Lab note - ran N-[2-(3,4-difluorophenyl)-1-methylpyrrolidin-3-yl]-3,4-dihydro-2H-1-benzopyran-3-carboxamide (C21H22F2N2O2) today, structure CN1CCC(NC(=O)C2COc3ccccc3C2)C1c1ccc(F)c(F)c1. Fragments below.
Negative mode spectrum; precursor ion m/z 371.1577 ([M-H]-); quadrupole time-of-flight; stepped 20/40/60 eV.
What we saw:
strong (>30%): 133.066 [C9H9O-] 371.158 [C21H21F2N2O2-]
medium (5-30%): 113.021 [C6H3F2-] 119.051 [C8H7O-] 147.045 [C9H7O2-]
weak (<5%): 93.014 [C6H2F-] 146.061 [C9H8NO-] 176.071 [C10H10NO2-]
CCS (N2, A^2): 191.0
